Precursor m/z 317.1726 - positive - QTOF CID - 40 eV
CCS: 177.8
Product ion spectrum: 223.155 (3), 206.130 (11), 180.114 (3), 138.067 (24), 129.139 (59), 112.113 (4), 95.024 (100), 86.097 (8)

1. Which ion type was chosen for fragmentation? [M+H]+
2. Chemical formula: C15H20N6O2
3. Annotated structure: CCCC1CN(C(=O)c2cn[nH]c2)CCN1C(=O)c1cn[nH]c1
